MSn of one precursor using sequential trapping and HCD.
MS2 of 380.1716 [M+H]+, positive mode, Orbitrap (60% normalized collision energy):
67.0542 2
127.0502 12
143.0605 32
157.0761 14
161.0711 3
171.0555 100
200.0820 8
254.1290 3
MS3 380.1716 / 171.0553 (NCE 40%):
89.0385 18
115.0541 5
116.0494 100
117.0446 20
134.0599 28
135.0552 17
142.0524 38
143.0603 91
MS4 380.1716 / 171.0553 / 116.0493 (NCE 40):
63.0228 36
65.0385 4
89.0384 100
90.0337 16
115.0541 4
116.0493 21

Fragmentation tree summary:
C20H22N5O3+, minus C10H15N3O2 gives C10H7N2O+, minus C2HNO gives C8H6N+
From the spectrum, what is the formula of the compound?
C20H21N5O3
Suggested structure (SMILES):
COc1cnc(OC2CCN(C(=O)c3cccc(-n4cccn4)c3)CC2)nc1
